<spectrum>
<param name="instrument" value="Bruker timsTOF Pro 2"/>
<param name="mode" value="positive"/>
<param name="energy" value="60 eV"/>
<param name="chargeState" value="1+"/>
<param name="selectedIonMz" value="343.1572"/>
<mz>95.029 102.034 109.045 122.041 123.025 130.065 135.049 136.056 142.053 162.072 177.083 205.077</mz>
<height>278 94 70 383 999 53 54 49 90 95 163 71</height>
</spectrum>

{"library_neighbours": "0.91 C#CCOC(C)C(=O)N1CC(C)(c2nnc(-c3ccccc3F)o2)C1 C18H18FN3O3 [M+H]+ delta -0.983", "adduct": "[M+H]+", "formula": "C18H19FN4O2", "smiles": "CCC(C)(C#N)C(=O)N1CC(C)(c2nnc(-c3ccccc3F)o2)C1"}
